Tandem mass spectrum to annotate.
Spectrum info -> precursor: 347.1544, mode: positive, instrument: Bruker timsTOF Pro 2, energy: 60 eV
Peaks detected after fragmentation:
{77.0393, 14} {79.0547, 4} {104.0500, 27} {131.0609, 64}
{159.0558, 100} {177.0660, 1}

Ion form [M+H]+; neutral M computed as 347.1544 - 1.0073 = 346.1471.
My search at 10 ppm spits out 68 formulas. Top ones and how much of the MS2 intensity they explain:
C10H22N10S2 +0.3 ppm, 100%
C12H17F3N8O -1.8 ppm, 100%
C17H22N4O2S +2.2 ppm, 100%
No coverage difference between C17H22N4O2S and C10H22N10S2 was observed; formula = C17H22N4O2S (+2.2 ppm, RDBE 9).
Fragments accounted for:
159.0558 C9H7N2O+, loss of C8H16N2OS
131.0609 C8H7N2+, loss of C9H16N2O2S
Parts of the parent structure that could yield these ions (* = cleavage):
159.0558 *C(=O)c1cn2ccc(C)cc2n1
131.0609 *c1cn2ccc(C)cc2n1
The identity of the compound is CCC(C)NC(=O)C1CSCN1C(=O)c1cn2ccc(C)cc2n1, formula C17H22N4O2S.
